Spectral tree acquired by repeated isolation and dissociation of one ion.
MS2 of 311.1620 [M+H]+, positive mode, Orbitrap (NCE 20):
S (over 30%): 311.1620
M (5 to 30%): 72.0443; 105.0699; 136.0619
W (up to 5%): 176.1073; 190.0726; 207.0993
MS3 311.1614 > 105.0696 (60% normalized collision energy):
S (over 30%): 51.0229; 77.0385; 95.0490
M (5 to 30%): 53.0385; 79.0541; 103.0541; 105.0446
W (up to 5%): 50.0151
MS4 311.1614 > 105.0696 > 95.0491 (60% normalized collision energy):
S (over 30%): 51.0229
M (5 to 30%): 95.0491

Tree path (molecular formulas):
C16H19N6O+ -(C8H10N6O)-> C8H9+
1. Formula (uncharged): C16H18N6O
2. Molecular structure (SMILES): CC(NC(=O)CCn1cnc2c(N)ncnc21)c1ccccc1
